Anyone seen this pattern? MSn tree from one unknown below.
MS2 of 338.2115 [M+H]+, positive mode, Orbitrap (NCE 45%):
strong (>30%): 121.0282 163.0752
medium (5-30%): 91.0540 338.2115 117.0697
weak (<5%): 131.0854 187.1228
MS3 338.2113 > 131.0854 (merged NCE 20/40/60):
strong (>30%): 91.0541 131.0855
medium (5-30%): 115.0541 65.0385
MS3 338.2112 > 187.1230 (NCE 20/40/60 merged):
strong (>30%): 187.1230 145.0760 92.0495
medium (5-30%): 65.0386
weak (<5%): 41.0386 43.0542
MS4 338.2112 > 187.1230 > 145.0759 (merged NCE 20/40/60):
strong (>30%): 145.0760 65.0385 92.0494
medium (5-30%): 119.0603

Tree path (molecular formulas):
C22H28NO2+ -(C12H17NO2)-> C10H11+
Formula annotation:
C22H27NO2
Name:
4-benzyl-1-(4-propoxybenzoyl)piperidine
Deduced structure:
CCCOc1ccc(C(=O)N2CCC(Cc3ccccc3)CC2)cc1
